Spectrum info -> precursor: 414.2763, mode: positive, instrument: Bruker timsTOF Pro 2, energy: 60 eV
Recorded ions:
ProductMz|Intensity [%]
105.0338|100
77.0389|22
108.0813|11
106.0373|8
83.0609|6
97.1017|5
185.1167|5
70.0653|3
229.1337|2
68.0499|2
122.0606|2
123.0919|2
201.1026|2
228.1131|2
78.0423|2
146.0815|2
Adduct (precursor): [M+H]+. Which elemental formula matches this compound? C24H35N3O3. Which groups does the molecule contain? amide, tertiary amine, benzene ring, piperazine, pyrrolidine. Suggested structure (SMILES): CC1CCCC(OC(C)C(=O)NCC2CN(C(=O)c3ccccc3)C3CCN2C3)C1.
